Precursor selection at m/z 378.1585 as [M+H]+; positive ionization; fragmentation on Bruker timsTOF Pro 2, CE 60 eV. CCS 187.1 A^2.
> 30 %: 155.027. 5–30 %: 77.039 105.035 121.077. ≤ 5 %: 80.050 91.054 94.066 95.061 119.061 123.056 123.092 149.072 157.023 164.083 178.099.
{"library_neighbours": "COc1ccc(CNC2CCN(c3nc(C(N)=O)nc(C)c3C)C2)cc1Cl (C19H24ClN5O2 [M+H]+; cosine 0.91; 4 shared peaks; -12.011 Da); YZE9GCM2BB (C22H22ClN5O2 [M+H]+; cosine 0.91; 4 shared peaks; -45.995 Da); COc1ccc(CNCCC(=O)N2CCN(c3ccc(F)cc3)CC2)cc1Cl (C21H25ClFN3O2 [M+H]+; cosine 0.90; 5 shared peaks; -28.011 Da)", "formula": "C19H24ClN3O3", "fragments": "155.027 C8H8ClO+; 105.035 C7H5O+; 77.039 C6H5+", "rdbe": "9", "groups": "amide, methoxy, benzene ring, pyrazole, aryl chloride", "smiles": "COc1ccc(CN(C)C(=O)c2c3c(nn2C)C(C)OC(C)C3)cc1Cl"}
